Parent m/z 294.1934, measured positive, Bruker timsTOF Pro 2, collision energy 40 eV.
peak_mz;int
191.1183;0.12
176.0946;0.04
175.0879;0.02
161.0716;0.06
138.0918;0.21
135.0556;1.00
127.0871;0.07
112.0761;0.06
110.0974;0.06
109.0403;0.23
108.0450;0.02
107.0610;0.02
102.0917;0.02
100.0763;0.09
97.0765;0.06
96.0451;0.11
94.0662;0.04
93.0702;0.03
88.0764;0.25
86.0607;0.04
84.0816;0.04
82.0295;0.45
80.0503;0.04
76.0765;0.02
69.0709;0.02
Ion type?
[M+H]+
Molecular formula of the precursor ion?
C14H24N5O2+
The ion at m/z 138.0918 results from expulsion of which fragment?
C6H12N4O
Which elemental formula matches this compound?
C14H23N5O2
What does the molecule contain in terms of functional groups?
alcohol, tertiary amine
What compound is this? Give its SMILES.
CN(CCO)Cc1cn(Cc2coc(C(C)(C)C)n2)nn1
